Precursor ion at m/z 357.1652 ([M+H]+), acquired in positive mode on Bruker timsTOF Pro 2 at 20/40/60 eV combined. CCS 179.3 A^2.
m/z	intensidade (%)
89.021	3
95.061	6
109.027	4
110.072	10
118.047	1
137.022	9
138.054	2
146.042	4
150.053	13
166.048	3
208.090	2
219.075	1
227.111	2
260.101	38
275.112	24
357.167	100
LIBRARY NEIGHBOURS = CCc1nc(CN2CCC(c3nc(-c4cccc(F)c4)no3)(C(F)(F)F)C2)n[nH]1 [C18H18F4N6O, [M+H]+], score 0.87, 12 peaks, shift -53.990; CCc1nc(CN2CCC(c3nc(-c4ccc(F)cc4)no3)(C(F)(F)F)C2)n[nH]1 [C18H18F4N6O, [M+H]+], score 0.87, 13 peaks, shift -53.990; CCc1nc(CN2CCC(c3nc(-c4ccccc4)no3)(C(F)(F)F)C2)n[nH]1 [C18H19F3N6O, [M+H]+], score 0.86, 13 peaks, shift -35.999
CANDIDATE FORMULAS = C10H25FN8OS2 (+0.7 ppm), C15H19F3N6O (+1.9 ppm), C16H28Cl2F2N2 (-5.2 ppm), C10H22F2N8O2S (+6.9 ppm); 68 CHNOPSFCl formulas within 10 ppm
FORMULA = C15H19F3N6O
FRAGMENTS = 260.101 C11H13F3N3O+; 150.053 C6H7F3N+; 109.027 C4H4F3+
SMILES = C(c1n[nH]c(CC)n1)N1CCC(c2nc(C3CC3)no2)(C(F)(F)F)C1
